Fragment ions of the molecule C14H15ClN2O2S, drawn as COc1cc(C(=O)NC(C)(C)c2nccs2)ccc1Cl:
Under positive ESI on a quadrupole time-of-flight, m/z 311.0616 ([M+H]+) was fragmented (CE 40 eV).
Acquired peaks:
Big peaks [over 30%] at m/z 126.038 [C6H8NS+].
Mid-size peaks [5 to 30%] at m/z 169.006, 98.006.
Small peaks [up to 5%] at m/z 141.011 [C7H6ClO+], 86.007 [C3H4NS+].
